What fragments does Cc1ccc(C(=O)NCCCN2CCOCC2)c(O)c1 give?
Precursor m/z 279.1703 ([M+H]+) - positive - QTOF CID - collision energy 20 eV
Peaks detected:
279.1705|931 (C15H23N2O3+),192.1022|999 (C11H14NO2+),145.1338|142 (C7H17N2O+),135.0441|99 (C8H7O2+),128.1069|24 (C7H14NO+)
